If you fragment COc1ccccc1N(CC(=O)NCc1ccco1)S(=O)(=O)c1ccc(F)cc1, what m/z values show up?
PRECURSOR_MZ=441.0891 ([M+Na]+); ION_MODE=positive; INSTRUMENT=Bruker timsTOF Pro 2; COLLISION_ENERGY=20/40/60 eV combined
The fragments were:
> 30 %: 158.058; 282.098; 441.090 | ≤ 5 %: 260.117; 267.073
CCS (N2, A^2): 196.8
